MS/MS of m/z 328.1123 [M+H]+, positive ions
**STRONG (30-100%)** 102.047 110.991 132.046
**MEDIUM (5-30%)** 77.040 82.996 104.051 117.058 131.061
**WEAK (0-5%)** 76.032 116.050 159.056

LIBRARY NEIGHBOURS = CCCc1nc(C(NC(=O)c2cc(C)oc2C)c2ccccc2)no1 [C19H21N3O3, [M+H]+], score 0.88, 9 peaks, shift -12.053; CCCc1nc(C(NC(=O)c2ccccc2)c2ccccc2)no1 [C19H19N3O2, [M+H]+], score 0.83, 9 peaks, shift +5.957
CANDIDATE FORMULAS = C12H20F2NO5P (+0.9 ppm), C15H11F2N7 (+1.9 ppm), C17H17N3O2S (+2.7 ppm), C11H19F2N3O4S (-4.3 ppm), C11H20Cl2FN5O (+6.5 ppm); 58 CHNOPSFCl formulas within 10 ppm
FORMULA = C17H17N3O2S
GROUPS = amide, benzene ring, thiophene
SMILES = c1cccc(C(NC(=O)c2ccsc2)c2noc(CCC)n2)c1
INSTRUMENT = Bruker timsTOF Pro 2
COLLISION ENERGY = 60 eV
CCS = 267.0
